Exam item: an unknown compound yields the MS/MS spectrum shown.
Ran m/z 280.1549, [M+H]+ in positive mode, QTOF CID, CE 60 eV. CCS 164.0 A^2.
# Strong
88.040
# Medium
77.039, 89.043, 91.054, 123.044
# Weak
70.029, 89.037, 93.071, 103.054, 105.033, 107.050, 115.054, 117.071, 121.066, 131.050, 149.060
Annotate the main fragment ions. 123.044 C7H7O2+; 105.033 C7H5O+; 103.054 C8H7+; 91.054 C7H7+; 88.040 C3H6NO2+; 77.039 C6H5+
Fragment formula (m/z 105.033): C7H5O+
Which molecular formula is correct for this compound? C15H21NO4
Calculate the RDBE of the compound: 6
Proposed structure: CCOC(=O)NCCOc1cccc2c1OC(C)(C)C2
